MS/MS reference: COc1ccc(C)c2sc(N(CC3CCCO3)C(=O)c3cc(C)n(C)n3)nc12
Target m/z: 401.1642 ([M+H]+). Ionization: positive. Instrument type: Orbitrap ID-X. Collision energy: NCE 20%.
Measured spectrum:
mass/charge	401.1636	141.0652	123.0547	85.0642	206.1283	261.1051
RelativeIntensity	100	28	14	8	6	6
